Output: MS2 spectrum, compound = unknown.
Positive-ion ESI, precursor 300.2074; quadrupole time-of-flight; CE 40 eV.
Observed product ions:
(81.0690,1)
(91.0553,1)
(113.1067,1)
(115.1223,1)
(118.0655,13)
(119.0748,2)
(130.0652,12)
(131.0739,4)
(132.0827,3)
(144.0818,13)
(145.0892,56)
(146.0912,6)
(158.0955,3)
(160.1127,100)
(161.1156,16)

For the [M+H]+ case the neutral comes to 300.2074 - 1.0073 = 299.2001 Da.
Of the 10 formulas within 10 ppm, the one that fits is C18H25N3O (+1.2 ppm, RDBE 8).
Fragment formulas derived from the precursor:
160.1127 C11H14N+, loss of C7H12N2O
145.0892 C10H11N+, loss of C8H15N2O
144.0818 C10H10N+, loss of C8H16N2O
130.0652 C9H8N+, loss of C9H18N2O
118.0655 C8H8N+, loss of C10H18N2O
Matched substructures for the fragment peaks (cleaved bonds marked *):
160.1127 *CNc1cccc2c1CCCC2
145.0892 *Nc1cccc2c1CCCC2
144.0818 *Nc1cccc2c1CCCC2
The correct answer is N-{[3-(3-methylbutyl)-1,2,4-oxadiazol-5-yl]methyl}-5,6,7,8-tetrahydronaphthalen-1-amine, C18H25N3O, SMILES CC(C)CCc1noc(CNc2cccc3c2CCCC3)n1.
